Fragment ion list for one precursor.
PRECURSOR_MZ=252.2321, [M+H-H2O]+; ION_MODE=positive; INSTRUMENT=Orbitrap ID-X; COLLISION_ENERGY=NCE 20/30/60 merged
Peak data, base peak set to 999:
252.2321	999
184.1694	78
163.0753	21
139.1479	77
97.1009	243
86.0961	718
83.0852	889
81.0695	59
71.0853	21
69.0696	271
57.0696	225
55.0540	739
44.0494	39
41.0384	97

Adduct [M+H-H2O]+ -> M = 252.2321 + 17.0033 = 269.2354 Da
Only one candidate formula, C16H31NO2, falls inside +/-5 ppm (-0.3 ppm; RDBE 2).
Major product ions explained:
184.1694 C11H22NO+, loss of C5H8
139.1479 C10H19+, loss of C6H11NO
97.1009 C7H13+, loss of C9H17NO
86.0961 C5H12N+, loss of C11H18O
83.0852 C6H11+, loss of C10H19NO
69.0696 C5H9+, loss of C11H21NO
57.0696 C4H9+, loss of C12H21NO; butyl cation
55.0540 C4H7+, loss of C12H23NO
41.0384 C3H5+, loss of C13H25NO
The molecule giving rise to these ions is CCCCC1CCC(C(=O)NCC(C)(O)CC)CC1 (C16H31NO2).
